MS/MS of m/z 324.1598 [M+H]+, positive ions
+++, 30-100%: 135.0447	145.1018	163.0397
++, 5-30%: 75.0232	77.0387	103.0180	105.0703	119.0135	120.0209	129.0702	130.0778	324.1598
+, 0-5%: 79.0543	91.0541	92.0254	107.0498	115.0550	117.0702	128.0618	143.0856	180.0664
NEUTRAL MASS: 323.1521
CANDIDATE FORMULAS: C20H21NO3 (+1.2 ppm), C17H22FNO4 (-2.4 ppm), C13H26NO6P (+8.5 ppm); 33 CHNOPSFCl formulas within 10 ppm
FORMULA: C20H21NO3
GROUPS: ester; amide; methoxy; benzene ring
SMILES: c1(C(NC(=O)c2ccc(C(=O)OC)cc2)C2CC2)ccc(C)cc1
INSTRUMENT: Bruker timsTOF Pro 2
COLLISION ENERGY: 20/40/60 eV combined
CCS: 183.6
